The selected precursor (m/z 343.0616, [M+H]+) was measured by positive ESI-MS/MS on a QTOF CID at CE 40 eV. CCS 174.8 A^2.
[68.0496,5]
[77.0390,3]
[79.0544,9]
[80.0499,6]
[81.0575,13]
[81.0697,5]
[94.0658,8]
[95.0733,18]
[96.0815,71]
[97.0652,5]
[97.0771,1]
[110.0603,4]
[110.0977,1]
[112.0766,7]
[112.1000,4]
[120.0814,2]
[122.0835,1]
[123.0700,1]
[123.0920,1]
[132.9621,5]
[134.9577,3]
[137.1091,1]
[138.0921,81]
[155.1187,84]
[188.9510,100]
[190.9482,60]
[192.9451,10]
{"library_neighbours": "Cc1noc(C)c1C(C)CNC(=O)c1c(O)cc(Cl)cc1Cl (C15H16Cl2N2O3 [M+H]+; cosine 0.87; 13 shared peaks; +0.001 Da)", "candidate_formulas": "C11H11FN6O4S (-1.0 ppm), C15H16Cl2N2O3 (+1.5 ppm), C11H17ClF2N4S2 (-2.3 ppm); 129 CHNOPSFCl formulas within 10 ppm", "formula": "C15H16Cl2N2O3", "fragments": "188.9510 C7H3Cl2O2+, 155.1187 C8H15N2O+, 138.0921 C8H12NO+, 96.0815 C6H10N+, 95.0733 C6H9N+", "smiles": "Cc1noc(C)c1CC(C)NC(=O)c1c(O)cc(Cl)cc1Cl", "name": "2,4-dichloro-N-[1-(3,5-dimethyl-1,2-oxazol-4-yl)propan-2-yl]-6-hydroxybenzamide"}
